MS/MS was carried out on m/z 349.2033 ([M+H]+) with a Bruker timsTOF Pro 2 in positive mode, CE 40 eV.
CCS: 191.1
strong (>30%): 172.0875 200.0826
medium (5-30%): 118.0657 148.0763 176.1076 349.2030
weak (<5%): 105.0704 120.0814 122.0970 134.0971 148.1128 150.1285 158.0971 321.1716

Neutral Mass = 348.1950
Precursor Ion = C21H25N4O+
Fragments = 200.0826 C11H10N3O+, 176.1076 C11H14NO+, 172.0875 C10H10N3+, 148.0763 C9H10NO+, 118.0657 C8H8N+
Formula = C21H24N4O
Rdbe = 12
Groups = amide; benzene ring
Name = N-(2,5-dimethylphenyl)-N-ethyl-2-(4-methyl-5-phenyl-4H-1,2,4-triazol-3-yl)acetamide
Smiles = CCN(C(=O)Cc1nnc(-c2ccccc2)n1C)c1cc(C)ccc1C
